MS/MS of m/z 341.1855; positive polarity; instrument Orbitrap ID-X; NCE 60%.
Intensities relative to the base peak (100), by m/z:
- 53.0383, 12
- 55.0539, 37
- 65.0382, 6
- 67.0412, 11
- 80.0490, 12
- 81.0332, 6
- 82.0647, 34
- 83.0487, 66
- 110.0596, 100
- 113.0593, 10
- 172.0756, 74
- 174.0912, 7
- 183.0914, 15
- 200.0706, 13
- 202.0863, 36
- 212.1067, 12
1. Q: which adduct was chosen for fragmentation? [M+H]+
2. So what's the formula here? C20H24N2O3
3. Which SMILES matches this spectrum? COCC1(C(=O)Nc2ccc(Oc3ccc(C)cc3)cc2)CCNC1
